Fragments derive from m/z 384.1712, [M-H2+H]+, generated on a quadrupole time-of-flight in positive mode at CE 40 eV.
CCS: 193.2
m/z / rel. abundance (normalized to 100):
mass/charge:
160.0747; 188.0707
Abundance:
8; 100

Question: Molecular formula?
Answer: C24H23N3O2
Question: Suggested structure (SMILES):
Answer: O=C1CCCN1c1ccc(C(=O)N2CCn3cccc3C2c2ccccc2)cc1
Question: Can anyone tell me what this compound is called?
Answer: 1-(4-{1-phenyl-1H,2H,3H,4H-pyrrolo[1,2-a]pyrazine-2-carbonyl}phenyl)pyrrolidin-2-one
